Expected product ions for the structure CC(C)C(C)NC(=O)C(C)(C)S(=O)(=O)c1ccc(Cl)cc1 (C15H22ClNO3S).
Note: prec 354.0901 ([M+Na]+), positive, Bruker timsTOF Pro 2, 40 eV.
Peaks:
87.043   5, 89.059   6, 108.079   19 (C5H11NNa+), 128.142   11 (C8H18N+), 134.062   9 (C5H12NOS+), 136.071   5 (C6H11NNaO+), 137.081   9 (C6H12NNaO+), 158.032   9, 161.097   19, 164.105   100 (C8H15NNaO+), 174.954   25, 178.120   29 (C9H17NNaO+), 179.127   15 (C9H18NNaO+), 179.131   8, 189.071   4, 215.119   3
CCS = 265.3
